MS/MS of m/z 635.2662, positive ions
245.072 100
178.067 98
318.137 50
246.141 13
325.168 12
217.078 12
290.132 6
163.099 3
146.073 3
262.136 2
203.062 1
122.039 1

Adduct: [2M+H]+
Formula: C15H16FN5O2
Fragments: 178.067 C10H9FNO+
Groups: amide, lactam, benzene ring, aryl fluoride
Smiles: c1(C(=O)N(C)C)cn(C2CCN(c3ccccc3F)C2=O)nn1
Instrument: Bruker timsTOF Pro 2
Collision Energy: 40 eV
Ccs: 233.8
